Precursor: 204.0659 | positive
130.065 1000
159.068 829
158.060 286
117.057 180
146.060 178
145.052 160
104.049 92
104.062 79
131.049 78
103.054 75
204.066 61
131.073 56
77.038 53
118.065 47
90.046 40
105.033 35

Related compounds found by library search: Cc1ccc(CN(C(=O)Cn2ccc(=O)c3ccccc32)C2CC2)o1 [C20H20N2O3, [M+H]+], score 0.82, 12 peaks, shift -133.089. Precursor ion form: [M+H]+. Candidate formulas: C11H9NO3 (+1.9 ppm), C6H12F3NOS (-2.7 ppm), C9H11F2NS (+2.9 ppm), C8H10FNO4 (-3.8 ppm). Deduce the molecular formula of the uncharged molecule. C11H9NO3. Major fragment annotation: 159.068 C10H9NO+, 158.060 C10H8NO+, 146.060 C9H8NO+, 130.065 C9H8N+, 117.057 C8H7N+. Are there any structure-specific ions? 77.038 = phenyl. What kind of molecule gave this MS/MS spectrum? Quinolines and derivatives. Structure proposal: c1cn(CC(=O)O)c2ccccc2c1=O. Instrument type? Orbitrap ID-X. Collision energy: NCE 60%.
